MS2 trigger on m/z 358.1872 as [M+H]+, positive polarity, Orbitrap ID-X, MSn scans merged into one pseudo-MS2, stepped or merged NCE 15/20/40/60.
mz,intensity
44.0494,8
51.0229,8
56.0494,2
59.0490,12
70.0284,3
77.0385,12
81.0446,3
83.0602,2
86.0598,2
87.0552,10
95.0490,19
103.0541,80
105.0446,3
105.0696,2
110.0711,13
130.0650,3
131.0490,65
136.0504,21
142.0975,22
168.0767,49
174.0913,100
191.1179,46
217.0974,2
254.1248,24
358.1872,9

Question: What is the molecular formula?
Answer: C18H23N5O3
Question: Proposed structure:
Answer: COCCn1ccc(NC(=O)N2CCNC(=O)CC2c2ccccc2)n1
